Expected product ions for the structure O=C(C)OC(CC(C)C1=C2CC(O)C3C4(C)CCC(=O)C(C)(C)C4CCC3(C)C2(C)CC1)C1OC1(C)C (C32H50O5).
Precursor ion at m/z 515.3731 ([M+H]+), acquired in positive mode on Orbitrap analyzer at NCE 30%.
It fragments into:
97.065   100 / 151.112   86 / 201.164   78 / 219.175   71 / 133.101   55 / 159.117   51 / 147.117   50 / 121.101   49 / 109.101   42 / 187.149   40 / 161.132   36 / 199.148   35 / 107.085   35 / 207.175   34 / 145.101   33 / 213.164   33 / 135.117   32 / 205.159   31 / 123.117   29 / 95.085   28
